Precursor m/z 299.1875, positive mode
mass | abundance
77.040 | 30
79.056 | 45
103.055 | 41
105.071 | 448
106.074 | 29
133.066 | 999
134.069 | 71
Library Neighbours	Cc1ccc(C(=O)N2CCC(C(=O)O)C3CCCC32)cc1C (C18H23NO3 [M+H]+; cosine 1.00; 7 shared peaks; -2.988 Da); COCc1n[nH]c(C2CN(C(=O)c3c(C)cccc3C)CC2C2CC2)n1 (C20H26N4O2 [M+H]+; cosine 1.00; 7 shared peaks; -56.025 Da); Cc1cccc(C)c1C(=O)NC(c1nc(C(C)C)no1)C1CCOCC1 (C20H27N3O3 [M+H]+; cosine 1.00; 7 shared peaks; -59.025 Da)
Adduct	[M+H]+
Candidate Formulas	C9H24ClFN8 (+1.9 ppm), C17H22N4O (+2.9 ppm), C16H27ClN2O (-3.2 ppm); 16 CHNOPSFCl formulas within 10 ppm
Formula	C17H22N4O
Fragments	133.066 C9H9O+; 105.071 C8H9+; 103.055 C8H7+
Diagnostic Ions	77.040 = phenyl
Smiles	Cc1ccc(C(=O)N2CCCC(c3nncn3C)C2)c(C)c1
Name	1-(2,4-dimethylbenzoyl)-3-(4-methyl-4H-1,2,4-triazol-3-yl)piperidine
Instrument	Bruker timsTOF Pro 2
Collision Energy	40 eV
Ccs	171.5
